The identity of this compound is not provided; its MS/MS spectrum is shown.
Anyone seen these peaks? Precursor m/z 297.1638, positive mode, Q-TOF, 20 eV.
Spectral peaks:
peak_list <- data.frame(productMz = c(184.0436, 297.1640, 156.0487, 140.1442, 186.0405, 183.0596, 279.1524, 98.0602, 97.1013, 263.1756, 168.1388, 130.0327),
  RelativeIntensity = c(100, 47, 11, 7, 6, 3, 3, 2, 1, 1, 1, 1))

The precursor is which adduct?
[M+H]+
Elemental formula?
C15H24N2O2S
Contained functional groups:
amide, thioether
Structure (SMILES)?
c1(C)oc(SC(C)C(=O)NCC2CCCCC2)nc1C
What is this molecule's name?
N-(cyclohexylmethyl)-2-[(4,5-dimethyl-1,3-oxazol-2-yl)sulfanyl]propanamide
